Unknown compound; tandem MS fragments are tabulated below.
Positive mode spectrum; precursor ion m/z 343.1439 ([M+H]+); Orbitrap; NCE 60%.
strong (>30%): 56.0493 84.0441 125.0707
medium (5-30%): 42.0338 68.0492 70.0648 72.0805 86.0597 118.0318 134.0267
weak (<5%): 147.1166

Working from [M+H]+: M = 343.1439 - 1.0073 = 342.1366 Da.
Of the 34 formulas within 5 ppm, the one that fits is C14H22N4O4S (+1.3 ppm, RDBE 6).
Fragment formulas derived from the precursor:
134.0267 C4H8NO2S+, loss of C10H15N3O2
125.0707 C6H9N2O+, loss of C8H14N2O3S
86.0597 C4H8NO+, loss of C10H15N3O3S
84.0441 C4H6NO+, loss of C10H17N3O3S
56.0493 C3H6N+, loss of C11H17N3O4S
So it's Cc1cc(OC2CCN(S(=O)(=O)N3CCOCC3)C2)nc(C)n1, which fits C14H22N4O4S.
